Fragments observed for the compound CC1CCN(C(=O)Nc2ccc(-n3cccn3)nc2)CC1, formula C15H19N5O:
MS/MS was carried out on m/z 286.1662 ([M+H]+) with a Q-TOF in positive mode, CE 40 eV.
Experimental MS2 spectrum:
Mass | abundance
116.0499 | 2
117.0575 | 19
119.0244 | 10
131.0610 | 4
133.0401 | 6
158.0486 | 6
159.0562 | 7
160.0513 | 7
187.0622 | 100
